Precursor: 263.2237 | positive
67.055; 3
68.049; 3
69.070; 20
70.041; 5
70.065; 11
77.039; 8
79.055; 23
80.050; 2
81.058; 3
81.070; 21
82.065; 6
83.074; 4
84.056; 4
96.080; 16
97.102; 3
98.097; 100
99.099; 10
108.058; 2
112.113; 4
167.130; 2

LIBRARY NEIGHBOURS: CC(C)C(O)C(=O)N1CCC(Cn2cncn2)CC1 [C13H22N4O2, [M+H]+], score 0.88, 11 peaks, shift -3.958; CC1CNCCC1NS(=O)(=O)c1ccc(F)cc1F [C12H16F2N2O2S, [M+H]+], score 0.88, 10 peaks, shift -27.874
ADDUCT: [M+H]+
NEUTRAL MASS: 262.2157
CANDIDATE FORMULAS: C12H27FN4O (-1.8 ppm), C15H26N4 (+2.6 ppm), C14H31ClN2 (-4.4 ppm), C14H30O4 (+7.7 ppm)
FORMULA: C15H26N4
FRAGMENTS: 98.097 C6H12N+; 81.070 C6H9+; 79.055 C6H7+
GROUPS: tertiary amine, piperidine
SMILES: c1ncn(CC2CCCN(CC3CCCCC3)C2)n1
INSTRUMENT: Bruker timsTOF Pro 2
COLLISION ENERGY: 60 eV
CCS: 168.3
